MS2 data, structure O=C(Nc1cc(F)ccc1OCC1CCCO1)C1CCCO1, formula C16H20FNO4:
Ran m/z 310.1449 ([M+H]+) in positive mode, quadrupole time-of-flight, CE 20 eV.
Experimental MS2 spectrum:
Tall [> 30 %]: 212.1092
Medium [5–30 %]: 71.0501 85.0656 226.0885 310.1453
Short [≤ 5 %]: 128.0510 194.0987 282.1507 292.1350
